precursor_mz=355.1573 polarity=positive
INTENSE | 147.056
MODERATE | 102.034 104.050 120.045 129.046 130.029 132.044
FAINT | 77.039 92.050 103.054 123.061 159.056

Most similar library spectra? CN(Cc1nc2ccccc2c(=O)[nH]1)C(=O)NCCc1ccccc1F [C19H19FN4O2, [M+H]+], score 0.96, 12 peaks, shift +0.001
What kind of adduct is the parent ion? [M+H]+
Neutral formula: C19H19FN4O2
Top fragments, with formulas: 130.029 C8H4NO+
Proposed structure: CN(Cc1nc2ccccc2c(=O)[nH]1)C(=O)NCCc1ccc(F)cc1
Instrument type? Bruker timsTOF Pro 2
Which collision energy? 60 eV
CCS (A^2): 177.3
